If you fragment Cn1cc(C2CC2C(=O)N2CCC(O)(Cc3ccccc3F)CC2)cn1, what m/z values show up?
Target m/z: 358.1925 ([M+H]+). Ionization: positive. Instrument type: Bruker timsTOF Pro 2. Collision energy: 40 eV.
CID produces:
149.0715:1.00 C8H9N2O+ | 121.0763:0.57 C7H9N2+ | 192.1189:0.15 C12H15FN+ | 94.0652:0.10 C6H8N+ | 80.0493:0.09 C5H6N+ | 108.0446:0.09 C6H6NO+ | 122.0601:0.07 C7H8NO+ | 95.0614:0.07 | 109.0444:0.06 C7H6F+ | 134.0478:0.04 C7H6N2O+ | 131.0604:0.04 C8H7N2+ | 104.0496:0.03 C7H6N+ | 190.1026:0.03 C12H13FN+ | 163.0918:0.03 C11H12F+ | 151.0806:0.03 C9H10FN+ | 147.0607:0.02 C10H8F+
